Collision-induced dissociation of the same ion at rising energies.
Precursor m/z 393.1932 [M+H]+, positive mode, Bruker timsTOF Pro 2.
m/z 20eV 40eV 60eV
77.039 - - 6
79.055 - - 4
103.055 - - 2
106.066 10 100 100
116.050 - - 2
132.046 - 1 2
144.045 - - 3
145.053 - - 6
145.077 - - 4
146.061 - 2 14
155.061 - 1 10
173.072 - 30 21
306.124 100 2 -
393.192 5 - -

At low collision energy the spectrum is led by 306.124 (C18H16N3O2+); at high energy, 106.066 (C7H8N+) takes over.
1. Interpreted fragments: 306.124 C18H16N3O2+; 173.072 C10H9N2O+; 146.061 C9H8NO+; 106.066 C7H8N+
2. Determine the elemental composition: C22H24N4O3
3. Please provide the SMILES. Cn1nc(CC(=O)Nc2ccc(CN3CCOCC3)cc2)c2ccccc2c1=O
